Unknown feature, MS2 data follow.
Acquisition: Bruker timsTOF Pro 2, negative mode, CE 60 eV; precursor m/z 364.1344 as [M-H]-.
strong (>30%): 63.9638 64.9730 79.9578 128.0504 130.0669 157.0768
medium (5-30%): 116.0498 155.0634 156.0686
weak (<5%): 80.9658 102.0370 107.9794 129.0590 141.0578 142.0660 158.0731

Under [M-H]-, neutral M equals 364.1344 + 1.0073 = 365.1417 Da.
A 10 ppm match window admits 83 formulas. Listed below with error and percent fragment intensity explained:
C17H23N3O4S +2.1 ppm, 87%
C13H27F3NO3PS +4.2 ppm, 80%
C15H20FN7OS -4.7 ppm, 82%
C11H24N7O3PS +4.9 ppm, 87%
Tied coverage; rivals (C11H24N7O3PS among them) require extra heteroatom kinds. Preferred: C17H23N3O4S, +2.1 ppm, RDBE 8.
Going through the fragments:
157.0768 C10H9N2-, loss of C7H13NO4S
130.0669 C9H8N-, loss of C8H14N2O4S
128.0504 C9H6N-, loss of C8H16N2O4S
79.9578 O3S-, loss of C17H22N3O
63.9638 O2S-, loss of C17H22N3O2
Each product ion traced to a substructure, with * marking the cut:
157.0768 *NC(*)Cc1c[nH]c2ccccc12
130.0669 *Cc1c[nH]c2ccccc12
128.0504 *Cc1c[nH]c2ccccc12
Answer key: (2R)-3-(1H-indol-3-yl)-2-{[(4-methylpiperidin-1-yl)sulfonyl]amino}propanoic acid (C17H23N3O4S); SMILES CC1CCN(S(=O)(=O)NC(Cc2c[nH]c3ccccc23)C(=O)O)CC1
